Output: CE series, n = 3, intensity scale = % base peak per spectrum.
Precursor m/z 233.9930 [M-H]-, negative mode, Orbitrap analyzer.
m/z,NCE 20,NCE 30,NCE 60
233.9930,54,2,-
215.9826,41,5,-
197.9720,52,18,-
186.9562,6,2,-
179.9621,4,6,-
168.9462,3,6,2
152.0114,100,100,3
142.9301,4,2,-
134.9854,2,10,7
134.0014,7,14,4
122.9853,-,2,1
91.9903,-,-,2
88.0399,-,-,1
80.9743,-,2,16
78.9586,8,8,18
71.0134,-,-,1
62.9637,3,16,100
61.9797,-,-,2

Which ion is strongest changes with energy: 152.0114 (C3H7NO4P-) at the low end, 62.9637 (O2P-) at the high end.
From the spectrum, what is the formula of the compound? C3H11NO7P2. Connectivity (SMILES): NCCC(O)(P(=O)(O)O)P(=O)(O)O. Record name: Pamidronic acid.
